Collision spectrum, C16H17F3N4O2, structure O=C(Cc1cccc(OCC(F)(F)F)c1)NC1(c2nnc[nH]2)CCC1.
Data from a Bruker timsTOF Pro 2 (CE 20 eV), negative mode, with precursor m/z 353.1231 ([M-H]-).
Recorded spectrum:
```text
353.125: 717 C16H16F3N4O2-;
137.083: 999 C6H9N4-;
120.059: 56;
109.052: 111 C4H5N4-
```
Ion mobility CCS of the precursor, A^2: 184.6
